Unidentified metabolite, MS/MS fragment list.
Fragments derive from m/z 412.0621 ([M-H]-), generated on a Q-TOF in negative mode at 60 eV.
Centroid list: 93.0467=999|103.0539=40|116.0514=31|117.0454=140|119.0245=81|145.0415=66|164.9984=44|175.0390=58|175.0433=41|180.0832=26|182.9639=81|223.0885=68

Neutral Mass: 413.0698
Precursor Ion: C21H16Cl2N3O2-
Fragments: 119.0245 C6H3N2O-, 117.0454 C7H5N2-, 93.0467 C5H5N2-
Formula: C21H17Cl2N3O2
Rdbe: 14
Smiles: O=C(NC(Cc1ccccc1)C(=O)Nc1cccnc1)c1ccc(Cl)cc1Cl
